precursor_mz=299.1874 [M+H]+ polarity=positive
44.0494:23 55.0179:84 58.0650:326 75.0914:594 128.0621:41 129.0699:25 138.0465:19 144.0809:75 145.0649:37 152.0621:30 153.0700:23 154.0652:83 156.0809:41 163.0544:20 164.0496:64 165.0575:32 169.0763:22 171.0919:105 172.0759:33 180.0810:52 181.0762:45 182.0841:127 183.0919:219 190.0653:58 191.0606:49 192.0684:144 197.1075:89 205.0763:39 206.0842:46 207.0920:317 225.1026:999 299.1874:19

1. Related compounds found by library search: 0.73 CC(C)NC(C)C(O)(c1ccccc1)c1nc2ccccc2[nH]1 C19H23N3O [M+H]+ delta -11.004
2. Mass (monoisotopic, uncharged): 298.1794
3. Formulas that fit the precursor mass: C17H22N4O (+2.6 ppm), C17H30S2 (+4.1 ppm), C9H26N6O3S (+4.7 ppm); 8 CHNOPSFCl formulas within 5 ppm
4. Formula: C17H22N4O
5. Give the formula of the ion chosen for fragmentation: C17H23N4O+
6. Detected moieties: amide, primary amine, tertiary amine, benzene ring
7. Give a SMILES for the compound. C=CC(=O)Nc1cccc(-c2c[nH]cc2CN(C)CCN)c1
8. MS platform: Orbitrap ID-X, MSn scans merged into one pseudo-MS2
9. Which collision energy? NCE 20/30/40/60 merged
